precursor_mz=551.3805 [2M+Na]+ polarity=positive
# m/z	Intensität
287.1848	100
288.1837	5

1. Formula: C14H24N4O
2. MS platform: Bruker timsTOF Pro 2
3. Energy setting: 20 eV
4. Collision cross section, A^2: 231.7
